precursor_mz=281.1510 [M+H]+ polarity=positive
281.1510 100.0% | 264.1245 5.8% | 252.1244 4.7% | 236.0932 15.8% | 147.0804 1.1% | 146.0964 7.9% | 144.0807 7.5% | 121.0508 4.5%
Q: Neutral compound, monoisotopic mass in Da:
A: 280.1436
Q: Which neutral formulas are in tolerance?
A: C15H16N6 (+0.3 ppm), C7H17F5N6 (+0.8 ppm), C13H25ClO4 (-1.5 ppm), C12H25FN2S2 (-2.1 ppm), C14H26ClFS (+3.4 ppm); 10 CHNOPSFCl formulas within 5 ppm
Q: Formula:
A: C15H16N6
Q: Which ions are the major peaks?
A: 236.0932 C13H10N5+; 146.0964 C10H12N+; 144.0807 C10H10N+
Q: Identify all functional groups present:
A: primary amine; aniline nitrogen; benzene ring; pyrazole; pyrimidine
Q: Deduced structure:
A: NCCC1CN(c2ncnc3[nH]ncc23)c2ccccc21
Q: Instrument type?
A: Orbitrap ID-X
Q: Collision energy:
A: 20% (normalized)
